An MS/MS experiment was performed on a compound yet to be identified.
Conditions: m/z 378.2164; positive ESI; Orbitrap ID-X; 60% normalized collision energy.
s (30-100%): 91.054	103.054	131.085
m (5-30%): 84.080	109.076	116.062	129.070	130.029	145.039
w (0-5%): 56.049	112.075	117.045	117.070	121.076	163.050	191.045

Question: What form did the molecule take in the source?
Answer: [M+H]+
Question: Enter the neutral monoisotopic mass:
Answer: 377.2103
Question: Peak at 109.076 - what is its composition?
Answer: C6H9N2+
Question: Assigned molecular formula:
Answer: C23H27N3O2
Question: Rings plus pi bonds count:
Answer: 12
Question: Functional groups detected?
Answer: amide, benzene ring, pyridine, piperidine
Question: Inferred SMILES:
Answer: Cc1ccc(NC(=O)C2CCCN(C(=O)C3(c4ccccc4)CCC3)C2)nc1
